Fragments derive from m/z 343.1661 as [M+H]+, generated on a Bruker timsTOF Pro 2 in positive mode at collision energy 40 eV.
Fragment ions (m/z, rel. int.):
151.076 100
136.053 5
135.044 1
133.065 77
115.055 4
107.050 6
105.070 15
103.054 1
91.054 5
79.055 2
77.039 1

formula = C19H22N2O4
smiles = COc1ccc(CNC(=O)NC2c3ccccc3CC2O)cc1OC
name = 1-[(3,4-dimethoxyphenyl)methyl]-3-[(1R,2S)-2-hydroxy-2,3-dihydro-1H-inden-1-yl]urea
